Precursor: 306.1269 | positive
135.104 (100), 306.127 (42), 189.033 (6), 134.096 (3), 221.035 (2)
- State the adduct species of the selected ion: [M+H]+
- Neutral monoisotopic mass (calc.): 305.1198
- Formula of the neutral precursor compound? C15H19N3O2S
- What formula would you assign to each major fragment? 135.104 C9H13N+
- Compound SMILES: CCc1cccc(C)c1NS(=O)(=O)c1cnc2n1CCC2
- MS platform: Orbitrap ID-X
- Which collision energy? 20% (normalized)
